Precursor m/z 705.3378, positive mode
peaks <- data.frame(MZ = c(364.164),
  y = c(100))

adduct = [2M+Na]+
formula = C19H23N3O3
precursor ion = C38H46N6NaO6+
fragments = 364.164 C19H23N3NaO3+
instrument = Bruker timsTOF Pro 2
collision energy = 40 eV
ccs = 262.1
